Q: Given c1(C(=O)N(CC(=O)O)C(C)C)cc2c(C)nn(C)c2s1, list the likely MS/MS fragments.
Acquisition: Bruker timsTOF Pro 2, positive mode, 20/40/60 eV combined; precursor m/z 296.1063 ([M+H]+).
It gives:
mz 296.107 intensity 1000 C13H18N3O3S+
mz 254.059 intensity 41 C10H12N3O3S+
mz 208.054 intensity 109 C9H10N3OS+
mz 197.039 intensity 107
mz 181.044 intensity 69 C8H9N2OS+
mz 179.028 intensity 274 C8H7N2OS+
mz 153.049 intensity 140 C7H9N2S+
mz 152.040 intensity 86 C7H8N2S+
mz 151.033 intensity 112 C7H7N2S+
mz 138.024 intensity 47 C6H6N2S+
mz 137.018 intensity 66 C6H5N2S+
mz 136.022 intensity 80 C7H6NS+
mz 135.014 intensity 34 C7H5NS+
mz 124.022 intensity 41
mz 119.061 intensity 48
mz 112.022 intensity 76
mz 110.007 intensity 40
mz 107.061 intensity 44
CCS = 171.1
